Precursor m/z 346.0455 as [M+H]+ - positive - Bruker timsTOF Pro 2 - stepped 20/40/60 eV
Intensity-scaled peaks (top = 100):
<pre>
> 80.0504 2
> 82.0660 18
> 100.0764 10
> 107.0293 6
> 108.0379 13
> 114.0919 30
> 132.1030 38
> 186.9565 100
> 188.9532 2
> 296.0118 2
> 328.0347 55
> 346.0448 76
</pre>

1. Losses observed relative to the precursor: H2O (water) to 328.0347
2. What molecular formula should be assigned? C14H17BrFNO3
3. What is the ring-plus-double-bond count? 6
4. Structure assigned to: 2-(2-bromo-5-fluorophenyl)-1-[(2S,4S)-2-(hydroxymethyl)-4-methoxypyrrolidin-1-yl]ethan-1-one
5. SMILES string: COC1CC(CO)N(C(=O)Cc2cc(F)ccc2Br)C1
